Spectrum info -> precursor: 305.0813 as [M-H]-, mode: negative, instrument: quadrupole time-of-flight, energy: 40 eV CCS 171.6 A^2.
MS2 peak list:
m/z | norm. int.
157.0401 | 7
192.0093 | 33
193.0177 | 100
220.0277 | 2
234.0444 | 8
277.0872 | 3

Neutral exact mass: 306.0884. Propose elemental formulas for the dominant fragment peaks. 234.0444 C11H9ClN3O-, 193.0177 C9H6ClN2O-, 157.0401 C9H5N2O-. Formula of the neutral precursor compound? C14H15ClN4O2. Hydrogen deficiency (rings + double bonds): 9. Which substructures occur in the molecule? lactam, tertiary amine, benzene ring, piperazine, pyrimidine, aryl chloride. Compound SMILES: C(c1nc2ccc(Cl)cc2c(=O)[nH]1)N1CC(=O)NC(C)C1. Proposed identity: 6-chloro-2-[(3-methyl-5-oxopiperazin-1-yl)methyl]-3,4-dihydroquinazolin-4-one.
